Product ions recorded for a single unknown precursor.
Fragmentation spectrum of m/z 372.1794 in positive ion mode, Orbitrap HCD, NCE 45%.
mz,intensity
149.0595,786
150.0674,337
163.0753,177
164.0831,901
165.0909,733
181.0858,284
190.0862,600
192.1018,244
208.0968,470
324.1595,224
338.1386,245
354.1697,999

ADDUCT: [M+H]+
FORMULA: C21H25NO5
CLASS: Alkaloids and derivatives > Protoberberine alkaloids and derivatives
NAME: Corynoxidine
SMILES: COc1cc2c(cc1OC)C1Cc3ccc(OC)c(OC)c3C[N+]1([O-])CC2
